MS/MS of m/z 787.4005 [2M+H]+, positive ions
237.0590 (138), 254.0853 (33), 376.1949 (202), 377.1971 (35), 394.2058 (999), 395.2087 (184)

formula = C21H31NO4S
smiles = O=C(NCC1(CCO)CCCCC1)c1ccc(S(=O)(=O)C2CCCC2)cc1
instrument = Bruker timsTOF Pro 2
collision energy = 20/40/60 eV combined
ccs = 287.6
